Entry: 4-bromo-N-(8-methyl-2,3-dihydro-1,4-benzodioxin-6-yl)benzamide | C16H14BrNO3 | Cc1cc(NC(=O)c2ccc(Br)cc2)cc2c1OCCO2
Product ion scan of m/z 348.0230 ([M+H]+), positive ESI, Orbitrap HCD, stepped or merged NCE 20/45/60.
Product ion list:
strong (>30%): 182.9440 348.0229
medium (5-30%): 164.0705 167.0703 172.9596
weak (<5%): 330.0126 149.0596 123.0438 94.0410 152.0466
